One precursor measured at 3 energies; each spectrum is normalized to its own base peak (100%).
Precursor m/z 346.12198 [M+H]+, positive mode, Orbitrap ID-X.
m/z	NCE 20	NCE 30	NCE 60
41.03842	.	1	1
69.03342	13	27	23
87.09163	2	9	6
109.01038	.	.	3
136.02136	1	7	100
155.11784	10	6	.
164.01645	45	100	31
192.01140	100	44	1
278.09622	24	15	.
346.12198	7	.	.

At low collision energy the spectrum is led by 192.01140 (C9H6NO2S+); at high energy, 136.02136 (C7H6NS+) takes over.
Question: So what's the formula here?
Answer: C17H19N3O3S
Question: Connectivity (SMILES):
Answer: O=C(Cn1c(=O)sc2ccccc21)N1CCN(C(=O)C2CC2)CC1
